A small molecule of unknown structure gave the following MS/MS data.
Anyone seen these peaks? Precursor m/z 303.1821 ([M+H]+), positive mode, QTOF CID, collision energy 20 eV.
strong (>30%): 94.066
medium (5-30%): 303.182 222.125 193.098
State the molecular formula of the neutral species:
C16H22N4O2
Functional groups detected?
amide, imidazole
Proposed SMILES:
CCn1ccnc1C1OCCC1C(=O)NCc1cccn1C
